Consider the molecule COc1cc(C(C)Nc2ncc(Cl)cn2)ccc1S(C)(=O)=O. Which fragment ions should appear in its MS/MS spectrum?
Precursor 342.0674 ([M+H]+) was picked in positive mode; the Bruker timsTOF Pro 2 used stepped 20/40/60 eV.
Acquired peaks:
91.055 14 C7H7+
103.006 9
121.065 16
130.017 100 C4H5ClN3+
135.045 12
151.076 24
213.058 33 C10H13O3S+
342.068 52 C14H17ClN3O3S+
CCS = 178.1
